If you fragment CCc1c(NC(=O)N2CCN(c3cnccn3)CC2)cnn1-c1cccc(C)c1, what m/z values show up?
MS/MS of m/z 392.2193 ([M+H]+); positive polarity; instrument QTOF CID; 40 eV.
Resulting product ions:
strong (>30%): 122.0721 [C6H8N3+] 228.1139 [C13H14N3O+]
medium (5-30%): 148.0875 [C8H10N3+] 149.0832 [C7H9N4+] 165.1142 [C8H13N4+] 185.1082 [C12H13N2+] 191.0932 [C9H11N4O+] 213.0906
CCS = 205.8
